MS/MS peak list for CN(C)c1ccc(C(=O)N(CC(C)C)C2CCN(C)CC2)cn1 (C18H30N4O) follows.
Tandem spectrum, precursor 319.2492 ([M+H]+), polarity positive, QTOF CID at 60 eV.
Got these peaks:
30-100%: 94.066 [C6H8N+] / 149.072 [C8H9N2O+]. 5-30%: 79.043 [C5H5N+] / 80.050 [C5H6N+] / 92.051 [C6H6N+] / 93.058 [C6H7N+] / 106.053 [C6H6N2+] / 121.077 [C7H9N2+]. 0-5%: 77.040 / 78.035 [C5H4N+] / 104.050 [C7H6N+] / 105.046 [C6H5N2+].
Collision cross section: 183.4
